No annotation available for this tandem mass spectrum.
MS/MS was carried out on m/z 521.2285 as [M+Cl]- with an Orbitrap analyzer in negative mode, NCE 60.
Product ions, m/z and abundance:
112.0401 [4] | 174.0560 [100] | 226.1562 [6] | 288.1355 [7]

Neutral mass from [M+Cl]-: 521.2285 - 34.9694 = 486.2591 Da.
Formula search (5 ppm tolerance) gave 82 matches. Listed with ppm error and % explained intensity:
C24H34N6O5 +0.1 ppm, 100%
C22H36F2N6O2S +0.5 ppm, 100%
C18H35N10O4P +2.2 ppm, 100%
C17H37ClF2N10S +2.3 ppm, 100%
C17H31F5N10O -2.4 ppm, 100%
Tie-break: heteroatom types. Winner C24H34N6O5 (+0.1 ppm, RDBE 11); runner-up C18H35N10O4P needs more element kinds.
Explained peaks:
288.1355 C15H18N3O3-, loss of C9H16ClN3O2
226.1562 C11H20N3O2-, loss of C13H14ClN3O3
174.0560 C10H8NO2-, loss of C14H26ClN5O3
112.0401 C5H6NO2-, loss of C19H28ClN5O3
Bond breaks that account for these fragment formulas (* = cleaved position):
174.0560 *Nc1ccc2c(C)cc(=O)oc2c1
112.0401 *CC(NC(C)=O)C(*)=O
Everything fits Ac-Leu-Arg-AMC, C24H34N6O5, SMILES CC(=O)NC(CC(C)C)C(=O)NC(CCCN=C(N)N)C(=O)Nc1ccc2c(C)cc(=O)oc2c1.
